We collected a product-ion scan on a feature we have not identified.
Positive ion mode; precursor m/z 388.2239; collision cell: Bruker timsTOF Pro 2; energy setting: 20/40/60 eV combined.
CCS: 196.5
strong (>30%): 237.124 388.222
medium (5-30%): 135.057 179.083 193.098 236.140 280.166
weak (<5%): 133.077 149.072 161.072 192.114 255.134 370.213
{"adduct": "[M+H]+", "formula": "C21H29N3O4", "groups": "amide, methoxy, benzene ring, pyrazole", "smiles": "C(=O)(NCCOc1ccccc1C)c1nn(CCOC)c2c1CC(C)OC2C"}
